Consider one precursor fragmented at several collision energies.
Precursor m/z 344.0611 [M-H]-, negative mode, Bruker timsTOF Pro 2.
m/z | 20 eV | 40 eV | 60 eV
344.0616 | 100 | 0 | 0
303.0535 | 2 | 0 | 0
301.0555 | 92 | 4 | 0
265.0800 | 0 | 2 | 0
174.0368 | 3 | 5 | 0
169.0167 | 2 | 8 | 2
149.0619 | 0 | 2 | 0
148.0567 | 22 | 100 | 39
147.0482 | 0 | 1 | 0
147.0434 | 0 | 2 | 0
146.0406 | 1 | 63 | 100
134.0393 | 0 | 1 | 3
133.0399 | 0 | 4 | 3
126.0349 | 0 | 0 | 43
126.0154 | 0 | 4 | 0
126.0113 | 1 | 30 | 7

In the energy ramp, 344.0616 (C17H12ClFN3O2-) starts as the base peak and 146.0406 (C9H5FN-) ends as it.
FRAGMENTS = 301.0555 C16H11ClFN2O-; 148.0567 C9H7FN-; 146.0406 C9H5FN-; 126.0349 C9H4N-; 126.0113 C6H5ClN-
FORMULA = C17H13ClFN3O2
SMILES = NC(=O)c1cc(NC(=O)Cc2c[nH]c3cc(F)ccc23)ccc1Cl
